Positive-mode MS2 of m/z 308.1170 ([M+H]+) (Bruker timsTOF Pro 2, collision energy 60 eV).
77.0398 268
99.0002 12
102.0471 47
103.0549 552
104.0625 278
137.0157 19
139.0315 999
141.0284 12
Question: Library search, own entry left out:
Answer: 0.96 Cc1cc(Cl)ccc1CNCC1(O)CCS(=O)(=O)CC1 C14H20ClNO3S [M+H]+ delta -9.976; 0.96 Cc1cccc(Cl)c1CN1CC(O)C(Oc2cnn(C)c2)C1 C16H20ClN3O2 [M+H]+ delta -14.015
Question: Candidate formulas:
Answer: C15H18ClN3O2 (+3.2 ppm), C14H18N3O3P (+3.7 ppm), C9H20ClF2N3O4 (-4.3 ppm), C10H15F6N3O (-7.2 ppm), C18H14FN3O (-7.7 ppm); 42 CHNOPSFCl formulas within 10 ppm
Question: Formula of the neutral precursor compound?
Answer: C15H18ClN3O2
Question: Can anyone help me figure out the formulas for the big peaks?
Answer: 139.0315 C8H8Cl+, 104.0625 C8H8+, 103.0549 C8H7+
Question: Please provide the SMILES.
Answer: Cc1cc(Cl)ccc1CN1CCN2C(=O)C(=O)NCC2C1
